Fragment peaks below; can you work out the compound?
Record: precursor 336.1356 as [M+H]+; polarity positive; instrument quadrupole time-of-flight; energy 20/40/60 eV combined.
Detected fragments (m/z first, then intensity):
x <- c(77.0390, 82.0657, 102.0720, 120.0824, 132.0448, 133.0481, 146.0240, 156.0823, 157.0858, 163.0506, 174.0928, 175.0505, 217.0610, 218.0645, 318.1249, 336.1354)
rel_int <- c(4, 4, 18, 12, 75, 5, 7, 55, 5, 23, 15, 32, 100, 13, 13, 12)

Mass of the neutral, [M+H]+ basis: 336.1356 - 1.0073 = 335.1283 Da
Only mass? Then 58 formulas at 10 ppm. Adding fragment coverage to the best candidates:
C16H18FN3O4 +0.6 ppm, 97%
C14H20F3N3OS +1.2 ppm, 97%
C16H21N3O3S -6.1 ppm, 95%
Candidate C16H18FN3O4 preferred (+0.6 ppm, RDBE 9); candidates such as C14H20F3N3OS achieve the same coverage only with more heteroatom kinds.
Which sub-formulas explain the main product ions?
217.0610 C11H9N2O3+, loss of C5H10FNO
175.0505 C9H7N2O2+, loss of C7H12FNO2
163.0506 C8H7N2O2+, loss of C8H12FNO2
156.0823 C8H11FNO+, loss of C8H8N2O3
102.0720 C5H9FN+, loss of C11H10N2O4
Substructure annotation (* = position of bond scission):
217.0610 *C(=O)CCn1c(=O)[nH]c(=O)c2ccccc21
175.0505 *Cn1c(=O)[nH]c(=O)c2ccccc21
163.0506 *n1c(=O)[nH]c(=O)c2ccccc21
156.0823 *CCC(=O)N1CC(F)CC1C*
Taken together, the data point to 1-{3-[(2S,4S)-4-fluoro-2-(hydroxymethyl)pyrrolidin-1-yl]-3-oxopropyl}-1,2,3,4-tetrahydroquinazoline-2,4-dione (C16H18FN3O4; O=C(CCn1c(=O)[nH]c(=O)c2ccccc21)N1CC(F)CC1CO).
